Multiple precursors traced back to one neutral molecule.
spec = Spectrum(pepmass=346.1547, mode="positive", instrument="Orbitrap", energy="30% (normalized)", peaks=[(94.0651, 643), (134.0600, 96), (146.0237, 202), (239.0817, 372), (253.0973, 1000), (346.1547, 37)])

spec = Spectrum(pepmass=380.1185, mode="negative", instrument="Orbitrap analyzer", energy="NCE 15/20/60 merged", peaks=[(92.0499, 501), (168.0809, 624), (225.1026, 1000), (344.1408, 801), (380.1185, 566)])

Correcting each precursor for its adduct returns 345.1474 from 346.1547 as [M+H]+, 345.1491 from 380.1185 as [M+Cl]-.
{"formula": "C21H19N3O2", "fragments": "from the [M+H]+ precursor, 253.0973 C15H13N2O2+, 239.0817 C14H11N2O2+, 146.0237 C8H4NO2+, 134.0600 C8H8NO+, 94.0651 C6H8N+", "smiles": "CN(C(=O)c1cccc(NC(=O)Nc2ccccc2)c1)c1ccccc1"}
